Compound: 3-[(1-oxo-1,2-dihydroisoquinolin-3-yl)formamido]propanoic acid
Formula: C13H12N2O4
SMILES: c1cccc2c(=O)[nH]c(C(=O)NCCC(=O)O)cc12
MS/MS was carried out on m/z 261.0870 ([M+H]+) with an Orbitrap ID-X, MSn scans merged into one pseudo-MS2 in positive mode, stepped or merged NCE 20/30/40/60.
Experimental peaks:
strong (>30%): 190.050 89.038 162.055 201.066 [C11H9N2O2+] 144.044 [C9H6NO+]
medium (5-30%): 243.077 [C13H11N2O3+] 189.066 [C10H9N2O2+] 116.049 [C8H6N+] 261.087 [C13H13N2O4+] 117.033 171.055 [C10H7N2O+] 55.018 [C3H3O+]
